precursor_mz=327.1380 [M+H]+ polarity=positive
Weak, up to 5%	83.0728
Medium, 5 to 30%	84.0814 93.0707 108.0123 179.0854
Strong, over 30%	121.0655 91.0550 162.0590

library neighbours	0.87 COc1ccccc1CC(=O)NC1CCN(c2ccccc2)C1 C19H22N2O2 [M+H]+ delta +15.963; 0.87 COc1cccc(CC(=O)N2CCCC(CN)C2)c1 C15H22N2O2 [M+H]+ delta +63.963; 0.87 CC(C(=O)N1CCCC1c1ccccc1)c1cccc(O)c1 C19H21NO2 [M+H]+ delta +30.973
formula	C15H22N2O4S
fragments	162.0590 C6H12NO2S+; 121.0655 C8H9O+; 93.0707 C7H9+; 91.0550 C7H7+; 84.0814 C5H10N+
rdbe	6
smiles	COc1ccccc1CC(=O)NC1CCN(S(C)(=O)=O)CC1
instrument	Bruker timsTOF Pro 2
collision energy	40 eV
ccs	169.8
